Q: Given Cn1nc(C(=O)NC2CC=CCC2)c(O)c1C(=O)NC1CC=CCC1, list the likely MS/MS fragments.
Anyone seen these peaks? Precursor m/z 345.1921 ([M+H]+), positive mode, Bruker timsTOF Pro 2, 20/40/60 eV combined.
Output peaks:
151.0143|100
248.1037|68
345.1927|56
81.0704|30
168.0406|21
265.1299|21
150.0302|14
79.0547|12
266.1199|7
83.0245|6
247.1196|6
169.0293|5
Collision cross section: 189.1
